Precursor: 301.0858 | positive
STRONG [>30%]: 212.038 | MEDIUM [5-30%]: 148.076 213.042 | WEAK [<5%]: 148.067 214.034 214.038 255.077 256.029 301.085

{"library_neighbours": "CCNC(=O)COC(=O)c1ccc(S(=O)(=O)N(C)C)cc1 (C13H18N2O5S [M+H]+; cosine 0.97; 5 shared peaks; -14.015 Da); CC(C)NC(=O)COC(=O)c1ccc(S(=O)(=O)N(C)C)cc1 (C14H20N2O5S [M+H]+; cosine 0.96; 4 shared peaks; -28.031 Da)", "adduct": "[M+H]+", "candidate_formulas": "C12H16N2O5S (+1.8 ppm), C10H18F2N2O2S2 (+2.5 ppm), C9H14F2N2O7 (+5.4 ppm); 58 CHNOPSFCl formulas within 10 ppm", "formula": "C12H16N2O5S", "fragments": "212.038 C9H10NO3S+, 148.076 C9H10NO+", "smiles": "CC(NC(=O)c1ccc(S(=O)(=O)N(C)C)cc1)C(=O)O", "instrument": "Bruker timsTOF Pro 2", "collision_energy": "20 eV", "ccs": "172.3"}
